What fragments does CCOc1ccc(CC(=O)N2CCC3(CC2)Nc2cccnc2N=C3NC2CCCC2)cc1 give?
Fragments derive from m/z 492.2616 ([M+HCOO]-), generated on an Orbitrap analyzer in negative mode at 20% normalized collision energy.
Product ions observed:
#mz | INTENSITY | Annotation
446.2556 | 100 | C26H32N5O2-
284.1870 | 34 | 
44.9977 | 14 | 
